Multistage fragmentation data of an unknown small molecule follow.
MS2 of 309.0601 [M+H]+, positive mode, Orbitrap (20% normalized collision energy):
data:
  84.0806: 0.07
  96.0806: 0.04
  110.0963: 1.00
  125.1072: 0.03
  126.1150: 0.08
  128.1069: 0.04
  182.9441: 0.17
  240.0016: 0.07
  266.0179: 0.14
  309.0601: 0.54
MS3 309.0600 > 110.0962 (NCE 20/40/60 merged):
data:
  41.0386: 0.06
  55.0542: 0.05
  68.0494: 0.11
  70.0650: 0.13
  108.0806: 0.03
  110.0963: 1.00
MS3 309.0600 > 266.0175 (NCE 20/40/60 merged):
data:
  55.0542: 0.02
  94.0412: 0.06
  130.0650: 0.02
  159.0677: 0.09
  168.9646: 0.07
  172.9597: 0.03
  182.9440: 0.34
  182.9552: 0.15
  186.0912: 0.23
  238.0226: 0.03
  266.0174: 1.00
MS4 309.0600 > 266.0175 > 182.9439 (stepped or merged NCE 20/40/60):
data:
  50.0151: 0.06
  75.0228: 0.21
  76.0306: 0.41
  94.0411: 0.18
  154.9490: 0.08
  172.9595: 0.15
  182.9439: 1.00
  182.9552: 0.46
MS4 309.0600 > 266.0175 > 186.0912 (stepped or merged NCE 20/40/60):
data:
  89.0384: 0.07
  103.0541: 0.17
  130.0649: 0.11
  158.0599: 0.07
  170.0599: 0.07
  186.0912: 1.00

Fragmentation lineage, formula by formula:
C14H18BrN2O+ -(C7H6BrNO)-> C7H12N+
C14H18BrN2O+ -(C2H5N)-> C12H13BrNO+ -(C5H9N)-> C7H4BrO+
C14H18BrN2O+ -(C2H5N)-> C12H13BrNO+ -(BrH)-> C12H12NO+
- Give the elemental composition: C14H17BrN2O
- Canonical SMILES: O=C(c1ccccc1Br)N1CC(N2CCCC2)C1
